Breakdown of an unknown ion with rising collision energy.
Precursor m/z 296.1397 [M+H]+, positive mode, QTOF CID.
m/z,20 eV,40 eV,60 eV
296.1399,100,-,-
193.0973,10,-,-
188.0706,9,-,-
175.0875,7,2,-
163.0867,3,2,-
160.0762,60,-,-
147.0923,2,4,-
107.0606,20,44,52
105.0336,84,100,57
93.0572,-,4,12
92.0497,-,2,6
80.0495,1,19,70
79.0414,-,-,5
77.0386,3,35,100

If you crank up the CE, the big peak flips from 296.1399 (C17H18N3O2+) to 77.0386 (C6H5+).
{"fragments": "160.0762 C10H10NO+, 107.0606 C6H7N2+, 105.0336 C7H5O+, 93.0572 C6H7N+, 80.0495 C5H6N+, 77.0386 C6H5+", "formula": "C17H17N3O2", "smiles": "O=C(NCc1ccncc1)C1CCN1C(=O)c1ccccc1"}
